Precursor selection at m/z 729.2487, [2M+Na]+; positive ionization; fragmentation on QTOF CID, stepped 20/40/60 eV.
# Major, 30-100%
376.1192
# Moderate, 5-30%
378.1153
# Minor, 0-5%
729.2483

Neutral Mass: 353.1295
Formula: C20H20ClN3O
